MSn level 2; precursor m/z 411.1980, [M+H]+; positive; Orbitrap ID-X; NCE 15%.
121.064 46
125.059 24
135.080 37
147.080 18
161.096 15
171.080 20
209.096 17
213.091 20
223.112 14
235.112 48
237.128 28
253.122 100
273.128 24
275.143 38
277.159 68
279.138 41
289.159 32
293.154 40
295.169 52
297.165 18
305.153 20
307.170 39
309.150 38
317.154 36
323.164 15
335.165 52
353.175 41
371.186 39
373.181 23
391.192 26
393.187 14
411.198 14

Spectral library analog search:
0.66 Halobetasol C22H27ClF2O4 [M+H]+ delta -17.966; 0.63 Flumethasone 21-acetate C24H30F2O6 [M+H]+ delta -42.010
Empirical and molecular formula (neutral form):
C22H28F2O5
Assign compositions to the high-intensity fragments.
371.186 C22H27O5+; 353.175 C22H25O4+; 335.165 C19H24FO4+; 253.122 C17H17O2+; 121.064 C8H9O+
Which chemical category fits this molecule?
Steroids and steroid derivatives / Hydroxysteroids
What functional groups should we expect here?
ketone; alcohol; steroid-type tetracycle
Structural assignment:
CC1CC2C3CC(F)C4=CC(=O)C=CC4(C)C3(F)C(O)CC2(C)C1(O)C(=O)CO
